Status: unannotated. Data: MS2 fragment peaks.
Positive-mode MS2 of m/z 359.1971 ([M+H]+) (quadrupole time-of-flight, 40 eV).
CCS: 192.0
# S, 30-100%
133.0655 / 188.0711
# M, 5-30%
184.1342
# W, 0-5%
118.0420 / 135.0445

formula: C20H26N2O4
smiles: COc1ccc(-c2cnc(CN3CCOCC4(CCOCC4)C3)o2)cc1
name: 11-{[5-(4-methoxyphenyl)-1,3-oxazol-2-yl]methyl}-3,8-dioxa-11-azaspiro[5.6]dodecane
